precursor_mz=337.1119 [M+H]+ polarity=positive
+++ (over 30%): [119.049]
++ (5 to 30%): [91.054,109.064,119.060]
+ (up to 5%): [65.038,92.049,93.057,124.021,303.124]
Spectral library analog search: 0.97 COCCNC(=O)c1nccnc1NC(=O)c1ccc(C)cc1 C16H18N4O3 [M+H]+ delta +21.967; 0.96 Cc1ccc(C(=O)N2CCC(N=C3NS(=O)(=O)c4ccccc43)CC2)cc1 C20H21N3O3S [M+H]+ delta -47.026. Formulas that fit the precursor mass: C18H16N4OS (+0.4 ppm), C17H18ClFN2O2 (+1.6 ppm), C7H16ClF3N8O2 (+2.8 ppm); 39 CHNOPSFCl formulas within 5 ppm. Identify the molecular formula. C18H16N4OS. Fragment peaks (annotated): 124.021 C6H6NS+, 119.049 C8H7O+, 91.054 C7H7+. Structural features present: amide; thioether; benzene ring; pyridine. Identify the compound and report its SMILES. Cc1ccc(C(=O)Nc2ccc(SCc3cccnc3)nn2)cc1. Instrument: Orbitrap ID-X. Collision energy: NCE 60.
